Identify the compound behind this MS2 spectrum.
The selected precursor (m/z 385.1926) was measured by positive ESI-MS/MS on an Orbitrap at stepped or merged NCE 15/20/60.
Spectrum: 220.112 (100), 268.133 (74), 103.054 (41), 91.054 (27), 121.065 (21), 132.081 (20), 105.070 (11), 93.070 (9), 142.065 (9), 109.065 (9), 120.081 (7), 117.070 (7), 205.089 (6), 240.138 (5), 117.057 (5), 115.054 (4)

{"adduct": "[M+H]+", "formula": "C25H24N2O2", "smiles": "Cc1ccccc1OCC(=O)NCC(c1ccccc1)c1c[nH]c2ccccc12"}
